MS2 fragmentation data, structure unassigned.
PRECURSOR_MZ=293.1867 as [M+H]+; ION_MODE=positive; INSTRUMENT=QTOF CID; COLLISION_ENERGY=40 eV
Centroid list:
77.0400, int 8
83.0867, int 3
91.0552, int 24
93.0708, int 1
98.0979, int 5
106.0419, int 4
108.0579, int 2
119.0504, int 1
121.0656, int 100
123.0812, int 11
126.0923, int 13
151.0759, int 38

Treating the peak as [M+H]+ leaves a neutral of 293.1867 - 1.0073 = 292.1794 Da.
Mass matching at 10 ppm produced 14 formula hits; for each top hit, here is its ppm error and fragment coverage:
C9H24N8OS +0.2 ppm, 35%
C16H24N2O3 +2.5 ppm, 100%
C11H22F2N6O -9.9 ppm, 41%
The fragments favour C16H24N2O3 (+2.5 ppm; RDBE 6).
Main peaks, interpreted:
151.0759 C9H11O2+, loss of C7H14N2O
126.0923 C7H12NO+, loss of C9H13NO2
123.0812 C8H11O+, loss of C8H14N2O2
121.0656 C8H9O+, loss of C8H16N2O2
98.0979 C6H12N+, loss of C10H13NO3
91.0552 C7H7+, loss of C9H18N2O3; benzyl/tropylium
77.0400 C6H5+, loss of C10H20N2O3; phenyl
Q: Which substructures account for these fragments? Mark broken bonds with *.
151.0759 *Cc1cc(OC)ccc1OC
126.0923 *C(=O)N1CCCCCC1
98.0979 *N1CCCCCC1
Structure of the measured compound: N-[(2,5-dimethoxyphenyl)methyl]azepane-1-carboxamide, C16H24N2O3, COc1ccc(OC)c(CNC(=O)N2CCCCCC2)c1.
